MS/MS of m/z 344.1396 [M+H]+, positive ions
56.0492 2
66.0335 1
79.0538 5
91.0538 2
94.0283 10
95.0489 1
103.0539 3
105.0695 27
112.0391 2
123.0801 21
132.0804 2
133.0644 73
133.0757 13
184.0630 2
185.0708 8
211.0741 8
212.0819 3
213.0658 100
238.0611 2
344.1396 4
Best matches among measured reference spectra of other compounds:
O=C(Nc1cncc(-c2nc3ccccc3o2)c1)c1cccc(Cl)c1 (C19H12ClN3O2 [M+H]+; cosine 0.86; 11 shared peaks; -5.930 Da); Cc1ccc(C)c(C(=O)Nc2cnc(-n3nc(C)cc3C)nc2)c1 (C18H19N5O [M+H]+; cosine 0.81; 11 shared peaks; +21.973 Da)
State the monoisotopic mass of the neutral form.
343.1321
Candidate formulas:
C21H17N3O2 (+0.7 ppm), C14H17N9S (-1.3 ppm), C11H15F2N9O2 (+1.9 ppm), C10H20ClF2N7O2 (-3.4 ppm); 31 CHNOPSFCl formulas within 5 ppm
Elemental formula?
C21H17N3O2
Which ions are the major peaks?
133.0644 C9H9O+, 105.0695 C8H9+, 79.0538 C6H7+
Substructures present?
amide; benzene ring; pyridine
Predicted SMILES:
Cc1cc(C)cc(C(=O)Nc2ccc(-c3nc4ncccc4o3)cc2)c1
Which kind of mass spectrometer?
Orbitrap ID-X
CE:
NCE 60
